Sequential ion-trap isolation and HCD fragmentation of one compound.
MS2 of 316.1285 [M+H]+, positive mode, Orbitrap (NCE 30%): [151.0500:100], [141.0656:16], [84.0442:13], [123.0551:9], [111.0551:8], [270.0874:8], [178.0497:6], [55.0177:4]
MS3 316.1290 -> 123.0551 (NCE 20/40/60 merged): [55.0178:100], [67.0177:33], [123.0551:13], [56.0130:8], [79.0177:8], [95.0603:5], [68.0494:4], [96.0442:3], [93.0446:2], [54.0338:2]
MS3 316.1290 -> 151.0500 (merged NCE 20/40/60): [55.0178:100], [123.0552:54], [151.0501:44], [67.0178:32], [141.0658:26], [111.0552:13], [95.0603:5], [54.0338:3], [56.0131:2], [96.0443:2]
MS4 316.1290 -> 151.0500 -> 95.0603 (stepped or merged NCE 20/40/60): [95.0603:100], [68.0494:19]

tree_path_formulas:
C16H18N3O4+ -(C10H11NO3)-> C6H7N2O+
C16H18N3O4+ -(C9H11NO2)-> C7H7N2O2+ -(C2O2)-> C5H7N2+
{"formula": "C16H17N3O4", "smiles": "CCOC(=O)c1ccccc1NC(=O)Cn1cnc(C)cc1=O"}
